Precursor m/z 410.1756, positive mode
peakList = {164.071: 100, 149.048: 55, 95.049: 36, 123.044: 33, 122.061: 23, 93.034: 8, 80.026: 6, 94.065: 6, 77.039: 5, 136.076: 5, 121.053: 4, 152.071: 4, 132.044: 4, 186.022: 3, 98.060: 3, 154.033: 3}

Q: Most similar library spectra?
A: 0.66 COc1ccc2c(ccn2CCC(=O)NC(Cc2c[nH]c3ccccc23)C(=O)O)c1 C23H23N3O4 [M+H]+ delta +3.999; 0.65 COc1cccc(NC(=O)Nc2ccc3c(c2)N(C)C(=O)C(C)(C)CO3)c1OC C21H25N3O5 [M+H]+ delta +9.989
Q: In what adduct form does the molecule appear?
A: [M+H]+
Q: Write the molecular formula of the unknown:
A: C19H27N3O5S
Q: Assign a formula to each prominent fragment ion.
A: 164.071 C9H10NO2+, 149.048 C8H7NO2+, 136.076 C8H10NO+, 122.061 C7H8NO+, 95.049 C6H7O+, 94.065 C6H8N+, 93.034 C6H5O+, 77.039 C6H5+
Q: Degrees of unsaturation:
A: 8
Q: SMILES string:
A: COc1ccc(S(=O)(=O)N2CCCCC2C(=O)N2CCCC2)cc1NC(C)=O
Q: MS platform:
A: Bruker timsTOF Pro 2
Q: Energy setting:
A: 60 eV
Q: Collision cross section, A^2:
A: 190.7
